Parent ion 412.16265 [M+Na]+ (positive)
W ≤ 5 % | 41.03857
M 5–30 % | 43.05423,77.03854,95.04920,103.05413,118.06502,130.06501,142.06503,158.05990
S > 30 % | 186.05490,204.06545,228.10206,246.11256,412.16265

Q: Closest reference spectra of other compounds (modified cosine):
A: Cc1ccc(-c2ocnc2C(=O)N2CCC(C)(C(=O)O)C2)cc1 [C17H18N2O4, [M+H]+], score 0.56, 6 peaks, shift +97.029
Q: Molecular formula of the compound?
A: C23H23N3O3
Q: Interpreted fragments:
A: 158.05990 C10H8NO+; 142.06503 C10H8N+; 130.06501 C9H8N+; 103.05413 C8H7+; 77.03854 C6H5+
Q: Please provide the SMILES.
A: CCCn1cc(-c2nc(-c3ccccc3OCC)no2)c(=O)c2cc(C)ccc21
Q: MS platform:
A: Orbitrap ID-X, MSn scans merged into one pseudo-MS2
Q: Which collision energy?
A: stepped or merged NCE 20/40/45/60
